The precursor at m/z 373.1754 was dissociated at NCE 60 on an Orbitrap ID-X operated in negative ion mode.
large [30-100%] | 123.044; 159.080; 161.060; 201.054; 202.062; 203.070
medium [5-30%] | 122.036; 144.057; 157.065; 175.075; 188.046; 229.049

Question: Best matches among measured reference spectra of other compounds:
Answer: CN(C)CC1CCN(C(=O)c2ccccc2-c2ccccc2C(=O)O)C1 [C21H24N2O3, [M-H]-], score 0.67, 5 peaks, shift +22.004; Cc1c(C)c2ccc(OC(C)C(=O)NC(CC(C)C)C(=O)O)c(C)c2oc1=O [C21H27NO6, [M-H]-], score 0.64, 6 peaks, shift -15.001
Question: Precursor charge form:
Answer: [M-H]-
Question: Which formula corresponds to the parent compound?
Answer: C20H26N2O5
Question: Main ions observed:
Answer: 203.070 C12H11O3-; 202.062 C12H10O3-; 201.054 C12H9O3-; 161.060 C10H9O2-; 159.080 C11H11O-
Question: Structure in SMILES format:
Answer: Cc1c(CC(=O)NCCCN2CCOCC2)c(=O)oc2c(C)c(O)ccc12
